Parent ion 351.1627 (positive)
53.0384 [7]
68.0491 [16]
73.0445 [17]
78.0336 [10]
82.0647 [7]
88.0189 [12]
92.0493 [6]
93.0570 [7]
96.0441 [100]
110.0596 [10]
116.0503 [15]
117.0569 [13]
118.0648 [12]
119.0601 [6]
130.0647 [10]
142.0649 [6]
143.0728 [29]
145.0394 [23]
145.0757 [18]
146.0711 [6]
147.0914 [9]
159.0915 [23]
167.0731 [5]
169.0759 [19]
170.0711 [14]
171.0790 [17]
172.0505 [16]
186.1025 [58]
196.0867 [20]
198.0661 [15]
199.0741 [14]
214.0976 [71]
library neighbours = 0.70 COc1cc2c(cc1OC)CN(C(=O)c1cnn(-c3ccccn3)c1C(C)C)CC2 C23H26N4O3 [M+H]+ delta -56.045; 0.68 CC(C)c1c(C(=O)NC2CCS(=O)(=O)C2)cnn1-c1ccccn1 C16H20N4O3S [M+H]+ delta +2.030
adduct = [M+H]+
neutral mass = 350.1554
candidate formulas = C17H20F2N4O2 (0.0 ppm), C22H23ClN2 (+1.3 ppm), C18H24FN2O2P (-1.5 ppm), C20H19FN4O (+3.2 ppm), C13H27N4O3PS (+3.6 ppm); 31 CHNOPSFCl formulas within 5 ppm
formula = C17H20F2N4O2
smiles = CC(C)c1c(C(=O)N2CCC(OC(F)F)C2)cnn1-c1ccccn1
instrument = Orbitrap ID-X
collision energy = NCE 60
